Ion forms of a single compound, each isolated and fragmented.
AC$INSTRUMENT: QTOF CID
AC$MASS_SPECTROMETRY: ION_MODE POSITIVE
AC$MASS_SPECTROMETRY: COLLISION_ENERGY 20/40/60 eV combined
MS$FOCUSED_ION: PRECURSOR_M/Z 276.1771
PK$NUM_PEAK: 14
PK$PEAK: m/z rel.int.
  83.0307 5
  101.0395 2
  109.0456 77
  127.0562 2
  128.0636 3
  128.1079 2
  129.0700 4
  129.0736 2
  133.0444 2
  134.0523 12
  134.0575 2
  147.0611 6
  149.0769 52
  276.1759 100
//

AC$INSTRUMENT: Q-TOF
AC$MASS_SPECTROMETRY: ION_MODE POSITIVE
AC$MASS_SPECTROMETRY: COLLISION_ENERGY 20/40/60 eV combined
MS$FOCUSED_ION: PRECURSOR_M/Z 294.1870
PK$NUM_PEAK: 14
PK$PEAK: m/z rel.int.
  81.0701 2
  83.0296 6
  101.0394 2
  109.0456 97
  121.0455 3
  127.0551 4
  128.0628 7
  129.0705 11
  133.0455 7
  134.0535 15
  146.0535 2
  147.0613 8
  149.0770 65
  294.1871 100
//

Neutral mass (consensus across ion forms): 293.1804 from 276.1771 as [M+H-H2O]+; 293.1797 from 294.1870 as [M+H]+
Question: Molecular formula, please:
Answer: C17H24FNO2
Question: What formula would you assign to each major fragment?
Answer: from the [M+H]+ precursor, 149.0770 C10H10F+; 147.0613 C10H8F+; 134.0535 C9H7F+; 133.0455 C9H6F+; 109.0456 C7H6F+
Question: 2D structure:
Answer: O1CCC(CCO)(CNC2CC(c3ccc(F)cc3)C2)C1
